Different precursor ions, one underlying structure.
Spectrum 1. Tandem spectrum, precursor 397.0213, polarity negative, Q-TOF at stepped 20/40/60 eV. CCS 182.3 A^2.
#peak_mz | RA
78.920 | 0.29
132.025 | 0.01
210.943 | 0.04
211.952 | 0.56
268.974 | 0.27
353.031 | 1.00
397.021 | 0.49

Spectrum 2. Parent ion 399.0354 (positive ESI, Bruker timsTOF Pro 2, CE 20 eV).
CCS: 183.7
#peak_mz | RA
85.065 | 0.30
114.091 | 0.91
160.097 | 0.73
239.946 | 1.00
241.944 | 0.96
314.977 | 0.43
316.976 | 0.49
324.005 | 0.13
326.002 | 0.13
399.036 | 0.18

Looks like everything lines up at 398.0286 from 397.0213 as [M-H]-; 398.0281 from 399.0354 as [M+H]+ neutral.
Which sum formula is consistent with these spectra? C16H16BrFN2O4
MS2 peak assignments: from the [M-H]- precursor, 353.031 C15H15BrFN2O2-; 268.974 C10H7BrFN2O-; 211.952 C8H4BrFN-; 78.920 Br-
Deduced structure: O=C(O)CN(C(=O)c1cc2c(F)cc(Br)cc2[nH]1)C1CCOCC1
